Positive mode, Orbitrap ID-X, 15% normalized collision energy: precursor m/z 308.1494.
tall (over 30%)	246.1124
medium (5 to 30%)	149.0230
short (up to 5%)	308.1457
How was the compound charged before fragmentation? [M+H]+. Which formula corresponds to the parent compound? C16H21NO5. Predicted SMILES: O=C(NCC1(OCCO)CCCC1)c1ccc2c(c1)OCO2. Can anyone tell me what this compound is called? N-((1-(2-hydroxyethoxy)cyclopentyl)methyl)benzo[d][1,3]dioxole-5-carboxamide.
